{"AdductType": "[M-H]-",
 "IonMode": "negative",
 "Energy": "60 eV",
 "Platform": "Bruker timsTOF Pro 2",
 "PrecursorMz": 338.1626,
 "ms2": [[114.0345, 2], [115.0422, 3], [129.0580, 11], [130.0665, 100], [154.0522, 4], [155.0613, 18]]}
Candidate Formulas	C18H21N5O2 (+1.0 ppm), C18H29NOS2 (+2.4 ppm), C10H25N7O4S (+3.0 ppm), C17H25NO6 (+5.0 ppm); 33 CHNOPSFCl formulas within 10 ppm
Formula	C18H21N5O2
Groups	amide; methoxy; benzene ring; indole
Smiles	COCc1nc2n(n1)CC(NC(=O)c1c[nH]c3cc(C)ccc13)CC2
